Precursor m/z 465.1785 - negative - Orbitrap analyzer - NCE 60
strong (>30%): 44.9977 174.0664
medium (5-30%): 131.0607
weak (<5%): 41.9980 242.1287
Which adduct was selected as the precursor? [M+HCOO]-. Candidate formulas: C16H30F2O10 (-1.0 ppm), C13H33N4O7PS (-1.1 ppm), C23H24N4O4 (+1.3 ppm), C19H33Cl2F3O2 (-1.6 ppm), C18H25ClN8O2 (+3.3 ppm); 75 CHNOPSFCl formulas within 5 ppm. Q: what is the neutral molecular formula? C23H24N4O4. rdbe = 14. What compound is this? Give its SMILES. Cc1ccccc1-c1noc(N2CCC(C(=O)NCc3ccc4c(c3)OCO4)CC2)n1. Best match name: N-[(2H-1,3-BENZODIOXOL-5-YL)METHYL]-1-[3-(2-METHYLPHENYL)-1,2,4-OXADIAZOL-5-YL]PIPERIDINE-4-CARBOXAMIDE.
